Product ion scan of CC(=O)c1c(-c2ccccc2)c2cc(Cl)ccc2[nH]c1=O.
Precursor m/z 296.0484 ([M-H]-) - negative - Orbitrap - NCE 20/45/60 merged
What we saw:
(218.060,6.5) "C15H8NO-" / (226.042,3.9) "C14H9ClN-" / (254.037,77.4) "C15H9ClNO-" / (268.052,2.1) "C16H11ClNO-" / (278.037,2.8) "C17H9ClNO-" / (296.048,100.0) "C17H11ClNO2-"
